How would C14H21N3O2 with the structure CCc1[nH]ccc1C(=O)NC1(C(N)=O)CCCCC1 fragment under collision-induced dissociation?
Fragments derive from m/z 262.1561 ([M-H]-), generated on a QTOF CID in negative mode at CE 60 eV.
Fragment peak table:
| m/z | rel. int. |
|---|---|
| 94.066 | 100 |
| 96.082 | 5 |
| 104.038 | 25 |
| 119.062 | 28 |
| 124.076 | 5 |
| 124.088 | 3 |
| 141.103 | 18 |
Ion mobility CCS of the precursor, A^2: 165.3
